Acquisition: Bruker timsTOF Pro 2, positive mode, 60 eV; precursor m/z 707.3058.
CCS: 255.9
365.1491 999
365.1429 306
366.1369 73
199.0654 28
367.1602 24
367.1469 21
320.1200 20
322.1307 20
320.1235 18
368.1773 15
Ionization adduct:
[2M+Na]+
Empirical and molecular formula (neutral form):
C19H22N2O4
